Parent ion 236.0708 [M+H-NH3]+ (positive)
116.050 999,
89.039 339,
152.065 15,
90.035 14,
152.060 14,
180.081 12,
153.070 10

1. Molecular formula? C15H12N2O2
2. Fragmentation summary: 116.050 C8H6N+; 89.039 C7H5+
3. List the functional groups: amide, nitrile, benzene ring
4. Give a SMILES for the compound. N#Cc1ccccc1COc1ccc(C(N)=O)cc1
5. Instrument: Bruker timsTOF Pro 2
6. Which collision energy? 40 eV
7. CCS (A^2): 150.7
